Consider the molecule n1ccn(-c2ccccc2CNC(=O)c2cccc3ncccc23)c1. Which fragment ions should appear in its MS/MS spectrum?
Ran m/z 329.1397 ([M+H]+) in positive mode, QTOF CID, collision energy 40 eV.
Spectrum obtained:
103.055 = 0.072 | 116.051 = 0.023 | 128.050 = 0.752 | 130.066 = 0.434 | 155.061 = 0.022 | 156.045 = 1.000 | 157.077 = 0.535 | 158.061 = 0.036 | 329.140 = 0.040
Collision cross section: 181.9
